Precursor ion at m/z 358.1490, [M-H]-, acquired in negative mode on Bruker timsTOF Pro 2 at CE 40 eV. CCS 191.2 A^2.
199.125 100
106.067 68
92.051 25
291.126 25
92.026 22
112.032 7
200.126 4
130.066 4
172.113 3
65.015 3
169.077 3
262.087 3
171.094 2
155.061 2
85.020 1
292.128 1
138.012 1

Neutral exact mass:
359.1558
Formula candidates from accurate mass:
C18H19F2N5O (+1.4 ppm), C20H25NO3S (+2.1 ppm), C10H26FN7O2S2 (-3.0 ppm), C12H21F4N5O3 (-4.9 ppm), C12H24ClF2N5O3 (+7.5 ppm); 62 CHNOPSFCl formulas within 10 ppm
Which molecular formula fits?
C18H19F2N5O
Label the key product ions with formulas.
291.126 C17H15N4O-; 169.077 C11H9N2-; 112.032 C4H3FN3-; 92.026 C4H2N3-; 65.015 C3HN2-
Notes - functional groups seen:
amide, benzene ring, pyrazole
Best-matching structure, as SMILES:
CCCc1c(C(=O)Nc2cnn(C(F)F)c2)cnn1-c1ccc(C)cc1
